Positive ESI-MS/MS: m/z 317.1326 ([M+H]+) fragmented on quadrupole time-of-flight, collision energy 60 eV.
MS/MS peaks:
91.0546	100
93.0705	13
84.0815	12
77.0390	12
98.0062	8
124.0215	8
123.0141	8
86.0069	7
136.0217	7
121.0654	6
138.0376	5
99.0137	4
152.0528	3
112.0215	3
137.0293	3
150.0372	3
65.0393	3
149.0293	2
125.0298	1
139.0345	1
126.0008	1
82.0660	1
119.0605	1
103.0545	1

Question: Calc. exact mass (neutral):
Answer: 316.1245
Question: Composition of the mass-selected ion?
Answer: C17H21N2O2S+
Question: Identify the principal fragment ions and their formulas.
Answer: 93.0705 C7H9+, 91.0546 C7H7+, 84.0815 C5H10N+
Question: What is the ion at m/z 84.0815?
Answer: C5H10N+
Question: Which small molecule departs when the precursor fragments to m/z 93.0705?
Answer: C10H12N2O2S
Question: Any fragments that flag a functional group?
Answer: 84.0815 = tetrahydropyridinium (piperidine type); 77.0390 = phenyl
Question: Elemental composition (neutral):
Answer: C17H20N2O2S
Question: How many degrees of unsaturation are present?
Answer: 9
Question: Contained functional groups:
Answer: amide; benzene ring; piperidine; thiazole
Question: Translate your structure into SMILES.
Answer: Cc1ccc(OCC(=O)N2CCCCC2c2nccs2)cc1
